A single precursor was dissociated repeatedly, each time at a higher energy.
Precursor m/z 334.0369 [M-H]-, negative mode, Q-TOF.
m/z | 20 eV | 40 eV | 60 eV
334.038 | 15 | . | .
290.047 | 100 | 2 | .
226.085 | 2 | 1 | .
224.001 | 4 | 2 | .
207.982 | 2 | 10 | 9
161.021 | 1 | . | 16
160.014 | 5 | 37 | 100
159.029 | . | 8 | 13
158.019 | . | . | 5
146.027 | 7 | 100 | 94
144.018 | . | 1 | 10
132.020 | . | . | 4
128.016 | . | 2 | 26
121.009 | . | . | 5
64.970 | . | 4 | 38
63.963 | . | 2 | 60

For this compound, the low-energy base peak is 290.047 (C12H11F3NO2S-) and the high-energy base peak is 160.014 (C7H3F3O-).
{"fragments": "290.047 C12H11F3NO2S-; 160.014 C7H3F3O-; 64.970 HO2S-; 63.963 O2S-", "formula": "C13H12F3NO4S", "smiles": "O=C(O)c1cc(C(F)(F)F)cc(S(=O)(=O)NC2C=CCC2)c1"}
